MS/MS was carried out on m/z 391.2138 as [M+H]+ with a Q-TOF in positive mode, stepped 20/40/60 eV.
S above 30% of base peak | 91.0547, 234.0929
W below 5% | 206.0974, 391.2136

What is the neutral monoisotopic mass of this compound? 390.2056. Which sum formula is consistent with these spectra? C23H26N4O2. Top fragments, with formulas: 234.0929 C16H12NO+; 91.0547 C7H7+. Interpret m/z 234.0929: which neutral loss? C7H15N3O. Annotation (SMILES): CNC(=O)CN1CCN(C(=O)c2cn(Cc3ccccc3)c3ccccc23)CC1.
